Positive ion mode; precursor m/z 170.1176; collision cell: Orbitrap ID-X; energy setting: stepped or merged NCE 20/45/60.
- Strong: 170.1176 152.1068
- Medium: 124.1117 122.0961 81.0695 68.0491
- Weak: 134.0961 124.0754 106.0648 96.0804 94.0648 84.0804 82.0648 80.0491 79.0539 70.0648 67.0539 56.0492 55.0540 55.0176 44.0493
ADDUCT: [M+H]+
FORMULA: C9H15NO2
PRECURSOR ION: C9H16NO2+
FRAGMENTS: 152.1068 C9H14NO+; 134.0961 C9H12N+; 124.1117 C8H14N+; 122.0961 C8H12N+; 96.0804 C6H10N+; 81.0695 C6H9+; 68.0491 C4H6N+; 55.0540 C4H7+
NEUTRAL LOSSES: H2O (water) to 152.1068; H4O2 (two waters) to 134.0961; CH2O2 (formic acid (or H2O + CO)) to 124.1117
RDBE: 3
SMILES: O=C(O)C1CC2CCCCN2C1
